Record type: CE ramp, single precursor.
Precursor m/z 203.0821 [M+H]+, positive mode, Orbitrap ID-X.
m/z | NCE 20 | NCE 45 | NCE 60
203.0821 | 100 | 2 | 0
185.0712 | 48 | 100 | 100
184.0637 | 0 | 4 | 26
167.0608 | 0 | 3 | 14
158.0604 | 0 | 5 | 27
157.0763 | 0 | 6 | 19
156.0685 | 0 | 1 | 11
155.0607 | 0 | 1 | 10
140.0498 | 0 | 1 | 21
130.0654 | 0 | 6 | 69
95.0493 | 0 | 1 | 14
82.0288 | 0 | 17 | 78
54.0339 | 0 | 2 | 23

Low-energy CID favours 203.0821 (C11H11N2O2+), whereas high-energy CID favours 185.0712 (C11H9N2O+).
FRAGMENTS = 185.0712 C11H9N2O+; 184.0637 C11H8N2O+; 167.0608 C11H7N2+; 158.0604 C10H8NO+; 157.0763 C10H9N2+; 156.0685 C10H8N2+; 155.0607 C10H7N2+
FORMULA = C11H10N2O2
SMILES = O=c1c2ccccc2nc2n1CCC2O
NAME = Vasicinone
